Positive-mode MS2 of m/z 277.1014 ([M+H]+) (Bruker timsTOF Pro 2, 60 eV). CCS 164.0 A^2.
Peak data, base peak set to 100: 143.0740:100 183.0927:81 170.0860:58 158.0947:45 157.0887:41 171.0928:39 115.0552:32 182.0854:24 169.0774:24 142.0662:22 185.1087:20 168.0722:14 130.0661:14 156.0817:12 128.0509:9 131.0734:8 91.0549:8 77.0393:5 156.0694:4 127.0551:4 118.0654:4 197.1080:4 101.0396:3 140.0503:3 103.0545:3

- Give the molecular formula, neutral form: C14H16N2O2S
- Inferred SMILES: S1(=O)(=O)CCN(c2cc(C)nc3ccccc23)CC1
